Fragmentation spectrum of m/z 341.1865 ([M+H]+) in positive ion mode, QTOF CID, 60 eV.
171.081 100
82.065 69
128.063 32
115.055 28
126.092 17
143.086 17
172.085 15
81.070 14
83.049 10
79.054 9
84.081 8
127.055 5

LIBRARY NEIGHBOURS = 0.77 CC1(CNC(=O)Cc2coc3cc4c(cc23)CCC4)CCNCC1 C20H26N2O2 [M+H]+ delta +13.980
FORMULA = C20H24N2O3
FRAGMENTS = 171.081 C12H11O+, 128.063 C10H8+, 82.065 C5H8N+
DIAGNOSTIC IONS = 84.081 = tetrahydropyridinium (piperidine type)
GROUPS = amide; benzene ring; piperidine; furan
SMILES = NC(=O)CC1CCN(C(=O)Cc2coc3cc4c(cc23)CCC4)CC1
